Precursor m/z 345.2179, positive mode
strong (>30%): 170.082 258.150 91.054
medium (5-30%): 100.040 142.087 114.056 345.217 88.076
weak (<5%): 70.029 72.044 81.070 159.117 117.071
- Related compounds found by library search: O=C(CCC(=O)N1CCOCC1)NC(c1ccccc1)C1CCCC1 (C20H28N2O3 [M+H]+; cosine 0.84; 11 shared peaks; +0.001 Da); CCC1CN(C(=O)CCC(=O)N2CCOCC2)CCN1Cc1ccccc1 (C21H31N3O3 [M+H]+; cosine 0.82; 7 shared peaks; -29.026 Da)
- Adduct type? [M+H]+
- Molecular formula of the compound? C20H28N2O3
- Assign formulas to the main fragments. 258.150 C16H20NO2+; 170.082 C8H12NO3+; 142.087 C7H12NO2+; 114.056 C5H8NO2+; 100.040 C4H6NO2+; 91.054 C7H7+; 88.076 C4H10NO+; 70.029 C3H4NO+
- Is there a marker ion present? 91.054 = benzyl/tropylium
- Candidate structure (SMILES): O=C(CCC(=O)N1CCOCC1)NC1CCCC1Cc1ccccc1
- Instrument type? Bruker timsTOF Pro 2
- Energy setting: stepped 20/40/60 eV
- Collision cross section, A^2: 184.7
